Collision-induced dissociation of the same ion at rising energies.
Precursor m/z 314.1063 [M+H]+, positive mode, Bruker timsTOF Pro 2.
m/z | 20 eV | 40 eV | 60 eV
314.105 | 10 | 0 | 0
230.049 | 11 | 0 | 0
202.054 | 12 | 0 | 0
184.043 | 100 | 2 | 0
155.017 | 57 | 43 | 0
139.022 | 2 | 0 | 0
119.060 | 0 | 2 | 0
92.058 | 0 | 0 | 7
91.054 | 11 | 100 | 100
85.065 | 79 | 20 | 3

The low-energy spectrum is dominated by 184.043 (C8H10NO2S+), the high-energy spectrum by 91.054 (C7H7+).
{"formula": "C14H19NO5S", "smiles": "Cc1ccc(S(=O)(=O)NCC(=O)OCC2CCOC2)cc1"}
